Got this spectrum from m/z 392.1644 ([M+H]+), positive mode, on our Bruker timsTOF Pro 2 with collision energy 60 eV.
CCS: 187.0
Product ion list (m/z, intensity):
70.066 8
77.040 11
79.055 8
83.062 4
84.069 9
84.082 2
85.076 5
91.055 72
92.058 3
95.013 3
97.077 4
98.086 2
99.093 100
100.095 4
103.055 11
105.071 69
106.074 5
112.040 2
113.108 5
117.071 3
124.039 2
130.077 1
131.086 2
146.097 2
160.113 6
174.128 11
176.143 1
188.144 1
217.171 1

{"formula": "C19H25N3O4S", "smiles": "CC(CCN1CCN(S(=O)(=O)c2ccc(C(N)=O)o2)CC1)c1ccccc1"}
